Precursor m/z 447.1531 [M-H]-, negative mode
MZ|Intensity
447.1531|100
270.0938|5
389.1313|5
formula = C21H28N4O3S2
smiles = CC(C)(C)n1nc2c(c1NC(=O)c1ccc(S(=O)(=O)N3CCCCC3)cc1)CSC2
instrument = Orbitrap ID-X
collision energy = 20% (normalized)
